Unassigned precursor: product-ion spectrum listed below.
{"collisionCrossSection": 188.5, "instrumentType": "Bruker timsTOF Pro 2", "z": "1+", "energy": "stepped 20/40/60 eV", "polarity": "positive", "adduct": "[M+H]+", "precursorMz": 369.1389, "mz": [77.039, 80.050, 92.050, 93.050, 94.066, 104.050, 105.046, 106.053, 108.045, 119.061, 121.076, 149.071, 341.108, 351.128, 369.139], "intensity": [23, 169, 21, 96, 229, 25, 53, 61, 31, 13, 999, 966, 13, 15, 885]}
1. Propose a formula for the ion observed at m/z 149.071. C8H9N2O+
2. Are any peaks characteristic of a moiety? 77.039 = phenyl
3. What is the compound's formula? C19H20N4O2S
4. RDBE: 12
5. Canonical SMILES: CCOc1ccccc1-c1csc(NC(=O)c2cn(C)nc2C2CC2)n1
